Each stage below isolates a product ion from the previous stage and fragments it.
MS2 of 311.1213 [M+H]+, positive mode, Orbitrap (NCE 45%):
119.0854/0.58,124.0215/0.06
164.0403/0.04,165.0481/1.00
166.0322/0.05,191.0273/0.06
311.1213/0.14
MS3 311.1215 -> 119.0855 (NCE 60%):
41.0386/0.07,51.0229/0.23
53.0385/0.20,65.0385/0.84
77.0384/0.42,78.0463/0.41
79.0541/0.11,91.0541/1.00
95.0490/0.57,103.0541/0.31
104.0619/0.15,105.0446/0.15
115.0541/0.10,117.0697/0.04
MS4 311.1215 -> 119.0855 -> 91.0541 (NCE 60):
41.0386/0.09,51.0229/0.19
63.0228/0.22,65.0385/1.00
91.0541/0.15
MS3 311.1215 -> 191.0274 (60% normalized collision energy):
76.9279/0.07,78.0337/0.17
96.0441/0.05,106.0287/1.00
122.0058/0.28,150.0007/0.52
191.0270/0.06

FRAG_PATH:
C18H19N2OS+ -(C9H8N2OS)-> C9H11+ -(C2H4)-> C7H7+
C18H19N2OS+ -(C9H12)-> C9H7N2OS+
From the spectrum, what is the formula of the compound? C18H18N2OS. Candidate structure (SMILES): Cc1ccc(CC(=O)Nc2ccc3sc(C)nc3c2)c(C)c1.
